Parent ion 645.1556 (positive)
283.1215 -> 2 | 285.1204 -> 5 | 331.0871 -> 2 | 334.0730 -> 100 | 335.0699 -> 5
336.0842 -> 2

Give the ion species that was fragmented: [2M+Na]+
MONOISOTOPIC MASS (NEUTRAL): 311.0827
Formula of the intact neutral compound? C14H17NO5S
Note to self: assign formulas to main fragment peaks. 334.0730 C14H17NNaO5S+
Instrument: Bruker timsTOF Pro 2
Energy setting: 20 eV
CCS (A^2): 239.0
